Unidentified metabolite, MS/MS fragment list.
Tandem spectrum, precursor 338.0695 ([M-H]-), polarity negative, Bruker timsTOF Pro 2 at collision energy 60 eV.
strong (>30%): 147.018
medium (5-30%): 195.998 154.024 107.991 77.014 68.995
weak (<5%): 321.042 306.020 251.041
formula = C14H12F3N5S
smiles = n1c(CC)nc(NCc2cnc(C(F)(F)F)nc2)c2ccsc12
